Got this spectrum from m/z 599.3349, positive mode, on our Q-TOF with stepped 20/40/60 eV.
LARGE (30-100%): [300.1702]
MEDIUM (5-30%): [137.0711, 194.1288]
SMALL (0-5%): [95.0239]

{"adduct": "[2M+H]+", "formula": "C17H21N3O2", "fragments": "300.1702 C17H22N3O2+; 194.1288 C10H16N3O+; 137.0711 C7H9N2O+", "rdbe": "9", "smiles": "CC1CN(C(=O)c2ccn(C(C)C)n2)Cc2ccccc2O1", "name": "2-methyl-4-[1-(propan-2-yl)-1H-pyrazole-3-carbonyl]-2,3,4,5-tetrahydro-1,4-benzoxazepine"}
